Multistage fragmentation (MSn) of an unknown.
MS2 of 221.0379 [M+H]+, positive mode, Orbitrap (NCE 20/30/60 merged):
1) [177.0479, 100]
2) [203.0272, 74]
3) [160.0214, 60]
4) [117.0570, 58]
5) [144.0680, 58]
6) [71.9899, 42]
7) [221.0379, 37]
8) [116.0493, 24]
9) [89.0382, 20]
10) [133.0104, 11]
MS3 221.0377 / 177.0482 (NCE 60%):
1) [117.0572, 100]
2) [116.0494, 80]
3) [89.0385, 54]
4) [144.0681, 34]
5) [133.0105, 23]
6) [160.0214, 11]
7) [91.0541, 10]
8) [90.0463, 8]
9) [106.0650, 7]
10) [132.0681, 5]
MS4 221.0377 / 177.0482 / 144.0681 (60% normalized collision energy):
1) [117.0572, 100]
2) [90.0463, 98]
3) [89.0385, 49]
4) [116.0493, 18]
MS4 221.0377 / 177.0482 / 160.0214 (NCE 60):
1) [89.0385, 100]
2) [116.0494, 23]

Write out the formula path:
C10H9N2O2S+, minus CO2 gives C9H9N2S+, minus HS gives C9H8N2+
C10H9N2O2S+, minus CO2 gives C9H9N2S+, minus H3N gives C9H6NS+
{"formula": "C10H8N2O2S", "smiles": "Nc1c(-c2ccccc2)nsc1C(=O)O"}
